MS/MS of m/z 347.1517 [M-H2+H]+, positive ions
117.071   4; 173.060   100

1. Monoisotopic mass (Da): 348.1586
2. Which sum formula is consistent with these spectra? C20H20N4O2
3. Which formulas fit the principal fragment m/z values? 173.060 C11H9O2+, 117.071 C9H9+
4. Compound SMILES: Cc1cc(NC(=O)CC2OCCc3ccccc32)n(-c2ccccn2)n1
5. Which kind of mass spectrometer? Bruker timsTOF Pro 2
6. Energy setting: 20 eV
